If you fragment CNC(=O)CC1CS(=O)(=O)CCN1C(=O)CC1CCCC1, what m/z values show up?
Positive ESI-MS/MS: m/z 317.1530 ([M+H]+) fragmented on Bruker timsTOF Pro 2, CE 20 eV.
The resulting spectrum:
74.060 = 47 [C3H8NO+]
83.086 = 221 [C6H11+]
111.081 = 189 [C7H11O+]
134.028 = 27 [C4H8NO2S+]
207.080 = 1000 [C7H15N2O3S+]
209.077 = 51
286.110 = 211 [C13H20NO4S+]
317.152 = 66 [C14H25N2O4S+]
